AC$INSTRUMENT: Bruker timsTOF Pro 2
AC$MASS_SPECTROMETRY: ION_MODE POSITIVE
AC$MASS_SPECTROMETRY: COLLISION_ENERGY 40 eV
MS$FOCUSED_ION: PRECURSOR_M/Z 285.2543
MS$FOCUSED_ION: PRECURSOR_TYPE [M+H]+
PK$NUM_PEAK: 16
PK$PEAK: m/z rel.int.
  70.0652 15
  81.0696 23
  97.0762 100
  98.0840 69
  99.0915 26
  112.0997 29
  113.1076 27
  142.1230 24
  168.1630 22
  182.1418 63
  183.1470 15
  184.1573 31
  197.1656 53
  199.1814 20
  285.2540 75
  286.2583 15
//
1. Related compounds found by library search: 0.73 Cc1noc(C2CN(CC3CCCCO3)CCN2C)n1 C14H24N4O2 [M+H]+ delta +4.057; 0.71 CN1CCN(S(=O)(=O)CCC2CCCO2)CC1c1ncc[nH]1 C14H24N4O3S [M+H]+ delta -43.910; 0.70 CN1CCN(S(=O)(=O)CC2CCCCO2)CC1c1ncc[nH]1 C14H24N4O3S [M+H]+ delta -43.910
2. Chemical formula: C16H32N2O2
3. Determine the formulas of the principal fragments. 197.1656 C11H21N2O+, 184.1573 C10H20N2O+, 182.1418 C10H18N2O+, 98.0840 C5H10N2+, 97.0762 C5H9N2+
4. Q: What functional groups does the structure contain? alcohol, tertiary amine, piperazine
5. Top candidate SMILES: CC(C)(C)C(O)CN1CCN(CC2CCCCO2)CC1
6. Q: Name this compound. 3,3-dimethyl-1-{4-[(oxan-2-yl)methyl]piperazin-1-yl}butan-2-ol
